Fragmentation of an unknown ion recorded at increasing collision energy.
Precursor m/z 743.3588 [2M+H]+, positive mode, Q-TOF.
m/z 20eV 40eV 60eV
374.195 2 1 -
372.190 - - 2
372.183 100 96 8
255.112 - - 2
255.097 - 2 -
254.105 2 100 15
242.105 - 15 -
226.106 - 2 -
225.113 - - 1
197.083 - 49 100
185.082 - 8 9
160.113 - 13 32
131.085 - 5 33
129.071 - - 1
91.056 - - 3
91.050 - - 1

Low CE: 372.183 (C22H22N5O+) most intense. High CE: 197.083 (C11H9N4+) most intense.
- Product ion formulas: 372.183 C22H22N5O+; 254.105 C13H12N5O+; 242.105 C12H12N5O+; 197.083 C11H9N4+; 160.113 C11H14N+; 131.085 C10H11+
- What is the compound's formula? C22H21N5O
- Assigned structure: N#Cc1cnn(-c2ccccc2)c1NC(=O)CN1CCC1Cc1ccccc1
- What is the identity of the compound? 2-(2-benzylazetidin-1-yl)-N-(4-cyano-1-phenyl-1H-pyrazol-5-yl)acetamide
